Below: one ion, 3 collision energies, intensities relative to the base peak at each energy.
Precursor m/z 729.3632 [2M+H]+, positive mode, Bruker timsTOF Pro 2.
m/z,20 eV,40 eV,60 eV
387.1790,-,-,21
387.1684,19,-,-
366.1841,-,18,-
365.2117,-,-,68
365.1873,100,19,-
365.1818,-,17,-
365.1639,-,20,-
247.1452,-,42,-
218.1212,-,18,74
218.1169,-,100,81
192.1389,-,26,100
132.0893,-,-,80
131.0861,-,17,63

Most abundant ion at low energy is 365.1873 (C22H25N2O3+); at high energy it is 192.1389 (C12H18NO+).
Which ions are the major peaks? 365.1873 C22H25N2O3+, 247.1452 C14H19N2O2+, 218.1169 C13H16NO2+, 192.1389 C12H18NO+, 132.0893 C5H12N2O2+, 131.0861 C10H11+. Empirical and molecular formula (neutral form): C22H24N2O3. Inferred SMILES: O=C(NCc1coc2ccccc12)N1CCOC(CCc2ccccc2)C1.
